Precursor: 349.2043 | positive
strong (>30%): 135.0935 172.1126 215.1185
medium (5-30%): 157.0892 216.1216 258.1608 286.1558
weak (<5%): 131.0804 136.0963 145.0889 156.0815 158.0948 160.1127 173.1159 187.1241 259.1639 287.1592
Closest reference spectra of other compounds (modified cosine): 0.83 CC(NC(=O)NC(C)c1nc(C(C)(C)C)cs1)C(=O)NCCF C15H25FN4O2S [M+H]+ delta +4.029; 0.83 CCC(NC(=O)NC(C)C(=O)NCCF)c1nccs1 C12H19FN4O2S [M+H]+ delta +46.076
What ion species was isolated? [M+H]+
Monoisotopic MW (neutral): 348.1962
Empirical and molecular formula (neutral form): C18H25FN4O2
PRECURSOR_FORMULA: C18H26FN4O2+
Exercise: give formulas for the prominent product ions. 286.1558 C16H20N3O2+; 172.1126 C12H14N+; 135.0935 C5H12FN2O+
Which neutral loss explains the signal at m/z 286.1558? C2H6FN
Detected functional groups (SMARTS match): amide; urea; benzene ring; indole
Structure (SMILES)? Cc1ccc2c(CCNC(=O)NC(C)C(=O)NCCF)cn(C)c2c1
Which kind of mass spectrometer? Bruker timsTOF Pro 2
CE: 20/40/60 eV combined
CCS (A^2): 175.0
